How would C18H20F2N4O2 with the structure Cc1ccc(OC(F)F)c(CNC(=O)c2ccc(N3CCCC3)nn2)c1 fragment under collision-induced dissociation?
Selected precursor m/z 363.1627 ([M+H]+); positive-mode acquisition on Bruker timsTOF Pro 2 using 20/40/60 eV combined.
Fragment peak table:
'77.039','0.06'
'78.036','0.02'
'81.045','0.02'
'91.055','0.02'
'103.055','0.05'
'104.051','0.02'
'120.081','0.18'
'121.072','0.05'
'123.061','0.20'
'131.061','0.05'
'148.077','0.21'
'150.103','0.02'
'171.062','0.05'
'176.082','0.47'
'196.088','0.02'
'363.164','1.00'
